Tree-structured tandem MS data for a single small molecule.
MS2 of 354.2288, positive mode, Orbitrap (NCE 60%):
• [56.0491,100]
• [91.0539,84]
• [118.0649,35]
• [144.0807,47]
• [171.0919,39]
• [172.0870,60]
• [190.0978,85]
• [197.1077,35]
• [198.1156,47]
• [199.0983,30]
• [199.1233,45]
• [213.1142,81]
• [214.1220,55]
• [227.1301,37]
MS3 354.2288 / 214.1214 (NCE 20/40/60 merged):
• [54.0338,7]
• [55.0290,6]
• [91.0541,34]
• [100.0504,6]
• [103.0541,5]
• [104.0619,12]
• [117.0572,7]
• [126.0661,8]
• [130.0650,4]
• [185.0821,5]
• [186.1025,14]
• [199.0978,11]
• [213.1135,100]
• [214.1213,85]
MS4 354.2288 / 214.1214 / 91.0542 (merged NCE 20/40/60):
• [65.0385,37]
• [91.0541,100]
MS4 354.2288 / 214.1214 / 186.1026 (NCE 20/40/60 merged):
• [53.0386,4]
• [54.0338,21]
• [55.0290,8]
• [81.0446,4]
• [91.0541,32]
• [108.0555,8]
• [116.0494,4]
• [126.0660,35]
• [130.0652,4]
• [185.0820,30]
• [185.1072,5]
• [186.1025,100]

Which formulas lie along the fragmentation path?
C20H28N5O+, minus C8H14NO gives C12H14N4+, minus C5H7N4 gives C7H7+
C20H28N5O+, minus C8H14NO gives C12H14N4+, minus CH2N gives C11H12N3+
Q: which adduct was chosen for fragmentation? [M+H]+. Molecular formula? C20H27N5O. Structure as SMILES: CC1CCCCN1C(=O)CN1CCn2c(Cc3ccccc3)nnc2C1.
